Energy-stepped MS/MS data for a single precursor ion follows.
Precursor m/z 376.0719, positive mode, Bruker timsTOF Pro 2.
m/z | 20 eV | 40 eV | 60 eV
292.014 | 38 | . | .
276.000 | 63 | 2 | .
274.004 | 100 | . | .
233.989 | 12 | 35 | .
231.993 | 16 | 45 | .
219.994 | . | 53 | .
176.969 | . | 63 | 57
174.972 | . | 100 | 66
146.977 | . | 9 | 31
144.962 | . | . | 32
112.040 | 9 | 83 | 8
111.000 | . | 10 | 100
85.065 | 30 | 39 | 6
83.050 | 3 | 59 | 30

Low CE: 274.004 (C11H10Cl2NO3+) most intense. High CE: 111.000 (C6H4Cl+) most intense.
Q: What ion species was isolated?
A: [M+H]+
Q: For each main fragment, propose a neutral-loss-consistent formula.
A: 292.014 C11H12Cl2NO4+, 274.004 C11H10Cl2NO3+, 231.993 C9H8Cl2NO2+, 174.972 C7H5Cl2O+, 146.977 C6H5Cl2+, 144.962 C6H3Cl2+, 112.040 C5H6NO2+, 111.000 C6H4Cl+
Q: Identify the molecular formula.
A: C16H19Cl2NO5
Q: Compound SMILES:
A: O=C(O)CCN(C(=O)COc1cc(Cl)ccc1Cl)C1CCOCC1
